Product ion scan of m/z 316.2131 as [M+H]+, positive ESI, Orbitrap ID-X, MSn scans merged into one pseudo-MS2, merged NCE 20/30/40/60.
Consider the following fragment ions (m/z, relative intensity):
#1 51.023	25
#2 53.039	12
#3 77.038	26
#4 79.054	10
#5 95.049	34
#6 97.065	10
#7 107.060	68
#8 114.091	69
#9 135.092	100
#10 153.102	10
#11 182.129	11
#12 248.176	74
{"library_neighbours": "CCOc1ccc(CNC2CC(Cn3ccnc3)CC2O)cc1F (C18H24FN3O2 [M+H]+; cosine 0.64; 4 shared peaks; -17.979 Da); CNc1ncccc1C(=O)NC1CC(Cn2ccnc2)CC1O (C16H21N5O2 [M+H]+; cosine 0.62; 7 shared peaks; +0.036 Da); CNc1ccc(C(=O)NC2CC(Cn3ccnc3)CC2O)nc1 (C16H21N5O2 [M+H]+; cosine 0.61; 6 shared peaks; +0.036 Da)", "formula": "C17H25N5O", "fragments": "248.176 C14H22N3O+; 135.092 C8H11N2+; 114.091 C6H12NO+", "smiles": "OC1CC(Cn2cccn2)CC1NCc1cc(C2CCC2)[nH]n1"}
